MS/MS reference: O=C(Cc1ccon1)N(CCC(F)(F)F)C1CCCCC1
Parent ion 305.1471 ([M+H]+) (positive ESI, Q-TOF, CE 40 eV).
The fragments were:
82.0293 -- 68 <C4H4NO+>
83.0861 -- 7 <C6H11+>
109.0401 -- 23 <C5H5N2O+>
110.0241 -- 22 <C5H4NO2+>
114.0529 -- 100 <C3H7F3N+>
205.0587 -- 18 <C8H8F3N2O+>
223.0699 -- 4 <C8H10F3N2O2+>
Collision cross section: 165.6
